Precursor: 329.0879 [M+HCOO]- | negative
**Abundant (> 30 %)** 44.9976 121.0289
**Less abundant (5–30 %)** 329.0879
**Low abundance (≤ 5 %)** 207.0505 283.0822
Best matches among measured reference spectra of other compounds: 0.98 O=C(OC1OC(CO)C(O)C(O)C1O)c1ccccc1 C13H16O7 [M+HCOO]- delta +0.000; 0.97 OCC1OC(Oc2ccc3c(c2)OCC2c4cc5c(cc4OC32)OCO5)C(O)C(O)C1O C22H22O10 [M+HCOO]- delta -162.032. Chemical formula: C13H16O7. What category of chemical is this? Organooxygen compounds. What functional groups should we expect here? aldehyde, alcohol, glycoside, benzene ring. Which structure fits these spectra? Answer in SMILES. C1(O)C(Oc2ccccc2C=O)OC(CO)C(O)C1O. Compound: Helicin. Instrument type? Orbitrap ID-X. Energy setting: NCE 15.
